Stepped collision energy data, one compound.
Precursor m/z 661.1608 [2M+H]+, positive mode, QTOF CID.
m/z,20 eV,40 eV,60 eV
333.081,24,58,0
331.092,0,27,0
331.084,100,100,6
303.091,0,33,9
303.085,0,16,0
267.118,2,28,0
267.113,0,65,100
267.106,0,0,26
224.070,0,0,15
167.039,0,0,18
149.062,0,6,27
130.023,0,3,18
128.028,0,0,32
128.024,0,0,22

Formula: C17H15ClN2O3
Smiles: O=C(NC1CC1c1ccc2c(c1)OCCO2)c1ccncc1Cl
Name: 3-chloro-N-[2-(2,3-dihydro-1,4-benzodioxin-6-yl)cyclopropyl]pyridine-4-carboxamide
